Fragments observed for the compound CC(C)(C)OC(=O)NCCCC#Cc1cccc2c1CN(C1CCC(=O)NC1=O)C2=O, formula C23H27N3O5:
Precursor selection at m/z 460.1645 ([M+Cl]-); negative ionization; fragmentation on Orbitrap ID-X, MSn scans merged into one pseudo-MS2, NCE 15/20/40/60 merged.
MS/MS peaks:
>30%:
41.9983 [CNO-]; 70.0297 [C3H4NO-]; 112.0403 [C5H6NO2-]; 324.1350 [C18H18N3O3-]; 350.1142 [C19H16N3O4-]; 424.1871 [C23H26N3O5-]
5-30%:
125.0357 [C5H5N2O2-]; 279.1134 [C17H15N2O2-]; 305.0926 [C18H13N2O3-]; 307.1086 [C18H15N2O3-]; 460.1649
<5%:
238.0751
